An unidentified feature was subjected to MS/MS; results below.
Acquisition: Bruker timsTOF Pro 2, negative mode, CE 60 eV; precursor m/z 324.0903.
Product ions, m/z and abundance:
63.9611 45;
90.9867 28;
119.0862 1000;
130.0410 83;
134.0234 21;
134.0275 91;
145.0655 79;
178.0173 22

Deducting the [M-H]- adduct from the precursor gives 324.0903 + 1.0073 = 325.0976 Da.
Of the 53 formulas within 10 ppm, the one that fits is C15H19NO5S (-2.5 ppm, RDBE 7).
Interpreting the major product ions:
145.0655 C10H9O-, loss of C5H9NO4S
134.0275 C4H8NO2S-, loss of C11H10O3
130.0410 C9H6O-, loss of C6H12NO4S
119.0862 C9H11-, loss of C6H7NO5S
63.9611 O2S-, loss of C15H18NO3
Which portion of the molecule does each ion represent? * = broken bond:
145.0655 *C(=O)Cc1ccccc1CC
134.0275 *C1CS(=O)(=O)CCN1*
130.0410 *Cc1ccccc1CC(*)=O
119.0862 *Cc1ccccc1CC
Pretty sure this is c1cccc(CC)c1CC(=O)N1CCS(=O)(=O)CC1C(=O)O - formula checks out as C15H19NO5S.
